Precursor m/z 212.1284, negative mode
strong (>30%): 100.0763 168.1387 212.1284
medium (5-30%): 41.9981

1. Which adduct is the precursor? [M-H]-
2. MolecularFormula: C11H19NO3
3. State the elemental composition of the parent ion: C11H18NO3-
4. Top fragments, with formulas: 168.1387 C10H18NO-; 100.0763 C5H10NO-; 41.9981 CNO-
5. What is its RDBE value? 3
6. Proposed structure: CC(C)(C)C(=O)N1CCCC(C(=O)O)C1
7. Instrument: Orbitrap ID-X
8. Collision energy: stepped or merged NCE 20/30/60
